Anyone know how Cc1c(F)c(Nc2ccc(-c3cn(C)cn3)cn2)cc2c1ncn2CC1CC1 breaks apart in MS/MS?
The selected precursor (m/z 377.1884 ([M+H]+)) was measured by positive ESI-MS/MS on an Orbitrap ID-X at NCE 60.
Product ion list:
n,Product m/z,Int.
1,55.054,474
2,105.045,324
3,146.071,540
4,173.082,641
5,302.128,641
6,303.135,999
7,307.110,258
8,315.135,550
